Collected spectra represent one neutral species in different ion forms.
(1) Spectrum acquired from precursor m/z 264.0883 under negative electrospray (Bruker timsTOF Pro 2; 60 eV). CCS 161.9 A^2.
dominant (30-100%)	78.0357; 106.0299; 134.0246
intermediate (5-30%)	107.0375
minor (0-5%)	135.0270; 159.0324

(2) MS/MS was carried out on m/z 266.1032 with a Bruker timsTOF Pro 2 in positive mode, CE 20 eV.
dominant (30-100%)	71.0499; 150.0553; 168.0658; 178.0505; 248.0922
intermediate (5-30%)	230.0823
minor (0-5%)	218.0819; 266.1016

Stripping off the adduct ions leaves 265.0956 from 264.0883 as [M-H]-, 265.0959 from 266.1032 as [M+H]+.
1. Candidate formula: C13H15NO5
2. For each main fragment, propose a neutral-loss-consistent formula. from the [M-H]- precursor, 134.0246 C7H4NO2-, 107.0375 C6H5NO-, 106.0299 C6H4NO-, 78.0357 C5H4N-
3. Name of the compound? 5-methoxy-2-[(2S)-oxolane-2-amido]benzoic acid
4. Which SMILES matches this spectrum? COc1ccc(NC(=O)C2CCCO2)c(C(=O)O)c1
